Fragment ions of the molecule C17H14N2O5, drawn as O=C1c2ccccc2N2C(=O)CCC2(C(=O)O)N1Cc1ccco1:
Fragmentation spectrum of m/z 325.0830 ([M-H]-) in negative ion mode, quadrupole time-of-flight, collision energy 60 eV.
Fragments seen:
dominant [above 30% of base peak]: 171.0563
intermediate [5-30%]: 77.0406 116.0380 117.0462 144.0454 145.0386 158.0479 158.0613 160.0392 169.0418 173.0707
minor [below 5%]: 116.0507 130.0630 144.0322 158.0573 159.0530 159.0584 172.0656
Ion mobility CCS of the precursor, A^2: 173.0
